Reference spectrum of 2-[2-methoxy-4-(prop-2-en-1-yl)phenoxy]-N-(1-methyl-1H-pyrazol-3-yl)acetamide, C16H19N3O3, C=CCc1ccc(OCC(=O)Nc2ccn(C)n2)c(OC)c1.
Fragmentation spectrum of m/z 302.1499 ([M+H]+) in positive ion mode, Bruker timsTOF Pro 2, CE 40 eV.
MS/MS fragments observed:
96.0562	17
97.0641	100
104.0626	13
110.0719	58
117.0705	17
131.0497	11
132.0574	15
162.0680	56
Collision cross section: 175.3
